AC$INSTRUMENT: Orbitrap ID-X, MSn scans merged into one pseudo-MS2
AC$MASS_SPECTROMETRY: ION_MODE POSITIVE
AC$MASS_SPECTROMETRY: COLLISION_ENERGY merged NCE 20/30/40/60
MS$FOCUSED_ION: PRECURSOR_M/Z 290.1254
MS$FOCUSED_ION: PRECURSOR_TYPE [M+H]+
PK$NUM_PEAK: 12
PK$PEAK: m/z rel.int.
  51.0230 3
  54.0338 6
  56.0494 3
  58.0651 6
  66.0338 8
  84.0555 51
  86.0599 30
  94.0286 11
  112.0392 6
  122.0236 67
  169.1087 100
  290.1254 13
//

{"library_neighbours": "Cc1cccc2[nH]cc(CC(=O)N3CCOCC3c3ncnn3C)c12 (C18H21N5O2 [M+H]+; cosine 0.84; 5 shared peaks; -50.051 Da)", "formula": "C13H15N5O3", "groups": "amide; pyridine; morpholine", "smiles": "c1cc(=O)[nH]cc1C(=O)N1CCOCC1c1ncnn1C"}
